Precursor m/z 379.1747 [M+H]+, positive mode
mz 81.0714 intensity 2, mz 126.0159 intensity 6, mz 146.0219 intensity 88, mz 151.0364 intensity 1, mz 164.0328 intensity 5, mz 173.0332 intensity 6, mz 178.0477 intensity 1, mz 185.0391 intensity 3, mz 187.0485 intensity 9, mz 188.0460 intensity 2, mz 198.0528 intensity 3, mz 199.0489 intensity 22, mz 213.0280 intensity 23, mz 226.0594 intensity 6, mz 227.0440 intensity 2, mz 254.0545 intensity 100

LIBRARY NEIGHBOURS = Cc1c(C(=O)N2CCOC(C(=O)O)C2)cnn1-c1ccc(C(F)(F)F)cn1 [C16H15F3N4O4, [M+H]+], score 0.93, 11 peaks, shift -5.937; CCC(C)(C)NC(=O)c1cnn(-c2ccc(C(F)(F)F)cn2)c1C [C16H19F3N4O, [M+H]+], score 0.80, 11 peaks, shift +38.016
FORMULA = C19H21F3N4O
FRAGMENTS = 254.0545 C11H7F3N3O+, 226.0594 C10H7F3N3+, 146.0219 C6H3F3N+
RDBE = 10
SMILES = Cc1c(C(=O)N2CC3(CCC3)CC2C)cnn1-c1ccc(C(F)(F)F)cn1
INSTRUMENT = Bruker timsTOF Pro 2
COLLISION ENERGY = 60 eV
CCS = 191.4
